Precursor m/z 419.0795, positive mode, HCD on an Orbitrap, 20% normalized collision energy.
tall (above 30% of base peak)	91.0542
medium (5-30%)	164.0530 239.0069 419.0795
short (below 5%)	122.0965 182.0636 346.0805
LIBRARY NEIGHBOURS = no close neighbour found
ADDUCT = [M+H]+
FORMULA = C20H23BrN2OS
PRECURSOR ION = C20H24BrN2OS+
DIAGNOSTIC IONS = 91.0542 = benzyl/tropylium
SMILES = CN(Cc1ccccc1)C(=S)NC(=O)c1ccc(C(C)(C)C)c(Br)c1
